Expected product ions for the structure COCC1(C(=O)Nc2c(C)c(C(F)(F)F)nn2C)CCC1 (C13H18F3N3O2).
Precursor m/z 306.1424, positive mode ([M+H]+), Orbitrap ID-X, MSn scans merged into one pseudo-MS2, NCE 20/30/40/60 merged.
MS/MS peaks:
- over 30%: 67.0541 [C5H7+], 99.0804 [C6H11O+], 186.0474 [C7H6F2N3O+], 206.0538 [C7H7F3N3O+], 306.1430 [C13H19F3N3O2+]
- 5 to 30%: 45.0334 [C2H5O+], 65.0384 [C5H5+], 95.0491 [C6H7O+], 160.0681 [C6H8F2N3+], 180.0744 [C6H9F3N3+], 226.1152 [C11H14F2N3+], 246.1214 [C11H15F3N3+]
